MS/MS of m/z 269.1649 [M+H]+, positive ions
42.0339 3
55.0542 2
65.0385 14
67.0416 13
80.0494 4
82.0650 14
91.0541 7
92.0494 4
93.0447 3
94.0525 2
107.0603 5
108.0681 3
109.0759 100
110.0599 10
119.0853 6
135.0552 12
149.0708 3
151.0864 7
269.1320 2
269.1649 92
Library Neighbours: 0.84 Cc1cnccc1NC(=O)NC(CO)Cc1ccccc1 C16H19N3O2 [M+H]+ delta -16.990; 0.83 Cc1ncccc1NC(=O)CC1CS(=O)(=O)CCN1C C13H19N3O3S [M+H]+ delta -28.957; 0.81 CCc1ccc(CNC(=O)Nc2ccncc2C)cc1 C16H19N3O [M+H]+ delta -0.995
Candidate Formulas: C17H20N2O (+0.2 ppm), C9H22ClFN6 (-0.8 ppm), C7H18F2N8O (+1.7 ppm), C14H21FN2O2 (-4.0 ppm); 5 CHNOPSFCl formulas within 5 ppm
Formula: C17H20N2O
Smiles: Cc1ccncc1NC(=O)CC(C)(C)c1ccccc1
Name: 3-methyl-N-(4-methylpyridin-3-yl)-3-phenylbutanamide
Instrument: Orbitrap ID-X, MSn scans merged into one pseudo-MS2
Collision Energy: merged NCE 20/40/45/60
